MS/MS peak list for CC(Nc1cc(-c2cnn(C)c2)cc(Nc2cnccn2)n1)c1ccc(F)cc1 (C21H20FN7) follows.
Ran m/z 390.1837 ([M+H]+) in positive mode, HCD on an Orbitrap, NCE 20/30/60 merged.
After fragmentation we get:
<mzs>390.1838 268.1307 251.1043 200.0932 173.0822 123.0601 103.0539 96.0553</mzs>
<intensities>44 79 11 3 12 100 61 4</intensities>
